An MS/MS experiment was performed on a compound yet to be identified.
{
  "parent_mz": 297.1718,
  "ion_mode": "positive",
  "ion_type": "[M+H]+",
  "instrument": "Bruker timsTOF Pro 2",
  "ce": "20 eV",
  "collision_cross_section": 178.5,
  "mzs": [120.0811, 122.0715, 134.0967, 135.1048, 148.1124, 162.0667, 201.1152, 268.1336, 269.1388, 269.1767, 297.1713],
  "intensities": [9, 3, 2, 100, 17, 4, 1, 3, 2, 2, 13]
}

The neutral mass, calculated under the [M+H]+ assumption, is 297.1718 - 1.0073 = 296.1645 Da.
Q: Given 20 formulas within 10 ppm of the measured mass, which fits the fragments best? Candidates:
C14H21FN4O2 -1.1 ppm, 98%
C17H20N4O +2.7 ppm, 100%
C14H24N4OS -8.6 ppm, 95%
Candidate C17H20N4O preferred (+2.7 ppm, RDBE 10); candidates such as C14H21FN4O2 achieve the same coverage only with more heteroatom kinds.
Interpretation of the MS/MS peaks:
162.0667 C8H8N3O+, loss of C9H13N
148.1124 C10H14N+, loss of C7H7N3O
135.1048 C9H13N+, loss of C8H8N3O
120.0811 C8H10N+, loss of C9H11N3O
Each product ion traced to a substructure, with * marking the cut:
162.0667 *Cc1cc(-c2cnn(C)c2)no1
148.1124 *CNc1c(C)cccc1CC
135.1048 *Nc1c(C)cccc1CC
Structure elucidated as CCc1cccc(C)c1NCc1cc(-c2cnn(C)c2)no1; its formula is C17H20N4O.
